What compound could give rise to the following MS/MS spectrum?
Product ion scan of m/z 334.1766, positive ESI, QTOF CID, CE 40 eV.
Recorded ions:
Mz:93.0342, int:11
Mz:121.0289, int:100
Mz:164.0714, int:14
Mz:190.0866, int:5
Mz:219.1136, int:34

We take [M+H]+, so the intact neutral weighs 334.1766 - 1.0073 = 333.1693 Da.
Taking C17H23N3O4 from the 31 candidates at 10 ppm (+1.4 ppm error, RDBE 8).
Formulas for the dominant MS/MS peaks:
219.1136 C12H15N2O2+, loss of C5H9NO2
190.0866 C11H12NO2+, loss of C6H12N2O2
164.0714 C9H10NO2+, loss of C8H14N2O2
121.0289 C7H5O2+, loss of C10H19N3O2
93.0342 C6H5O+, loss of C11H19N3O3
Structure: O=C(CN1CCN(C(=O)c2cccc(O)c2)CC1)N1CCOCC1 (C17H23N3O4).
